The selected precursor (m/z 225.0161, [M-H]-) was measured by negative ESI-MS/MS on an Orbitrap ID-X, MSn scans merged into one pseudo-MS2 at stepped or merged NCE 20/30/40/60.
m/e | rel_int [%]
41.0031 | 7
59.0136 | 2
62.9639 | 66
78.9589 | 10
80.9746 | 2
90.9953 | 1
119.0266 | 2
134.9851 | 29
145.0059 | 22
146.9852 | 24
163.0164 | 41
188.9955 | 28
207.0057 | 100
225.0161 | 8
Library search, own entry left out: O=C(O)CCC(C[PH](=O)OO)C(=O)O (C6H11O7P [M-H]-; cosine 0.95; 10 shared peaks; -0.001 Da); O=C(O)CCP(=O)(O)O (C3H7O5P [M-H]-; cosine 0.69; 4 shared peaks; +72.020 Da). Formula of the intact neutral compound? C6H11O7P. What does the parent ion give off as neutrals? H2O (water) to 207.0057. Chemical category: Carboxylic acids and derivatives / Dicarboxylic acids and derivatives. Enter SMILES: O=C(O)CCC(CP(=O)(O)O)C(=O)O.
